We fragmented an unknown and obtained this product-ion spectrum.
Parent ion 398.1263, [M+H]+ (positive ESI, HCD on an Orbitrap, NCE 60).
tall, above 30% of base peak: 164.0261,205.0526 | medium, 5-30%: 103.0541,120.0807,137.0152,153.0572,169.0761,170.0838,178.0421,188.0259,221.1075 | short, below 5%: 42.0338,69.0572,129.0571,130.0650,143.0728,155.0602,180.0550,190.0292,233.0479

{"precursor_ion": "C21H21ClN3O3+", "formula": "C21H20ClN3O3", "rdbe": "13", "groups": "carboxylic acid, amide, benzene ring, pyrazole, aryl chloride", "smiles": "Cc1[nH]nc(-c2ccc(Cl)cc2)c1CC(=O)NC(Cc1ccccc1)C(=O)O"}
